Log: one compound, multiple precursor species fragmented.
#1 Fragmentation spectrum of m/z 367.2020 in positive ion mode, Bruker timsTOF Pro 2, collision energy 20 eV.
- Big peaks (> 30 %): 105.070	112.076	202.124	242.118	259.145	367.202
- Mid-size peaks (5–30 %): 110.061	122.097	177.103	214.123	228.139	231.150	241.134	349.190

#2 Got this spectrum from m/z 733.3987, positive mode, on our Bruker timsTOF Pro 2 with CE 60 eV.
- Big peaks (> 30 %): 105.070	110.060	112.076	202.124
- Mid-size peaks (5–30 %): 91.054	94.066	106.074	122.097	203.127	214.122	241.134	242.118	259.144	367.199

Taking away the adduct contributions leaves 366.1947 from 367.2020 as [M+H]+; 366.1957 from 733.3987 as [2M+H]+.
Suggest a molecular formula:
C22H26N2O3
Fragmentation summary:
from the [M+H]+ precursor, 259.145 C15H19N2O2+; 242.118 C15H16NO2+; 202.124 C13H16NO+; 112.076 C6H10NO+; 105.070 C8H9+
What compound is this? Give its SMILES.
O=C(NCc1cccc(COCc2ccccc2)c1)C1CC2OCCC2N1
Name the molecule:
rac-(3aR,5R,6aR)-N-({3-[(benzyloxy)methyl]phenyl}methyl)-hexahydro-2H-furo[3,2-b]pyrrole-5-carboxamide
